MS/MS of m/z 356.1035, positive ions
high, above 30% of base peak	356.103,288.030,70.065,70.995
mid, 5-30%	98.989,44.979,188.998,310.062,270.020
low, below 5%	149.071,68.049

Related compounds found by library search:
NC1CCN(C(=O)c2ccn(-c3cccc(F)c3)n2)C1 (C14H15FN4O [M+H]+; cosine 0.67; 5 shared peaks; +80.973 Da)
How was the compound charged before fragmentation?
[M+H]+
Calc. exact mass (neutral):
355.0966
Identify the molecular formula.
C16H16F3N3OS
Give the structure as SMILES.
Cc1sc(-c2ccc(C(F)(F)F)cc2)nc1C(=O)N1CCC(N)C1
Instrument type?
Orbitrap ID-X
Which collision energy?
stepped or merged NCE 20/45/60
